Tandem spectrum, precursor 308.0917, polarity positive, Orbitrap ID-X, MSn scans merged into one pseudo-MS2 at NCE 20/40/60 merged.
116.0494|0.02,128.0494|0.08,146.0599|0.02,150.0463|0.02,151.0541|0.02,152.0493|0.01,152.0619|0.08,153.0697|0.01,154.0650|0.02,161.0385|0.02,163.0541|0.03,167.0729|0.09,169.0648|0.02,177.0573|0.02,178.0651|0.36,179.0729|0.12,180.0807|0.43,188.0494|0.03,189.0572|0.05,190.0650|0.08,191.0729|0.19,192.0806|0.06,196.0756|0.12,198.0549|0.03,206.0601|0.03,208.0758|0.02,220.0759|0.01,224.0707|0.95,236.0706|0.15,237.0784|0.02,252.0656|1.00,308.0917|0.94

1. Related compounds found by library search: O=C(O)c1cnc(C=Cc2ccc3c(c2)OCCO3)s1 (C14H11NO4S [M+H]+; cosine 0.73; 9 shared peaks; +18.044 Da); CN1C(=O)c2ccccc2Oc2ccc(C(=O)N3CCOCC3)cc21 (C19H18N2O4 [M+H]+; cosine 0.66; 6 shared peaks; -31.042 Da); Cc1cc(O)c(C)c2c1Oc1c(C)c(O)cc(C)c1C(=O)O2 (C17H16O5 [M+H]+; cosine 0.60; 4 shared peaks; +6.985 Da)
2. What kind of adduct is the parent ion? [M+H]+
3. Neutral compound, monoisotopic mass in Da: 307.0845
4. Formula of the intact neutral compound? C18H13NO4
5. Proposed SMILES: C(=O)(O)c1cc(-c2ccc3c(c2)OCCO3)nc2ccccc12
